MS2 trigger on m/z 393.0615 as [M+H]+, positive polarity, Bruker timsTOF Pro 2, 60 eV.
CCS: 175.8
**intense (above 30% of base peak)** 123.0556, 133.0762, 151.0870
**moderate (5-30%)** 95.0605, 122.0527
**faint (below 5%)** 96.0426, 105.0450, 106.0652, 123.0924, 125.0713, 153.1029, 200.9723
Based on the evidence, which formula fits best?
C18H18BrFN2O2
Functional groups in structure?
amide; benzene ring; pyridine; aryl fluoride; aryl bromide
Please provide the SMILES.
CC(CC(=O)N1CCCc2cc[nH]c(=O)c21)c1ccc(F)c(Br)c1
